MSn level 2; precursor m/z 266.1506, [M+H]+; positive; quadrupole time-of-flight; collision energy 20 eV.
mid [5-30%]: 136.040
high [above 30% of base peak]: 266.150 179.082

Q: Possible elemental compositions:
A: C10H20FN3O4 (-1.7 ppm), C13H19N3O3 (+2.6 ppm), C12H24ClNO3 (-4.3 ppm), C7H20N7O2P (+6.5 ppm), C13H22ClF2N (+9.2 ppm); 10 CHNOPSFCl formulas within 10 ppm
Q: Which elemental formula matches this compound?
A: C13H19N3O3
Q: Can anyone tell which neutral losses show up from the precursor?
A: C4H9NO (morpholine) to 179.082
Q: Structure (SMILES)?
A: Cn1cc(C(=O)NCCN2CCOCC2)ccc1=O
